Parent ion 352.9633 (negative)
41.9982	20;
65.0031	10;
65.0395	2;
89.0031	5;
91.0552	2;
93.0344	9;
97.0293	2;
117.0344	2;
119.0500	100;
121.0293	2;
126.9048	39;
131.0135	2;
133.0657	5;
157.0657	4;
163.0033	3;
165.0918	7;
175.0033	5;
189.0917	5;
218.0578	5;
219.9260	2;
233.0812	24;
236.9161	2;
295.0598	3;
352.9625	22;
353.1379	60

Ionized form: [M-H]-. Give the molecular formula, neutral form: C9H11IN2O5. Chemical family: Pyrimidine 2-deoxyribonucleosides. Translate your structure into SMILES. O=c1[nH]c(=O)n(C2CC(O)C(CO)O2)cc1I. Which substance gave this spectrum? idoxuridine. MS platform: Orbitrap ID-X, MSn scans merged into one pseudo-MS2. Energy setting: NCE 20/30/40/60 merged.
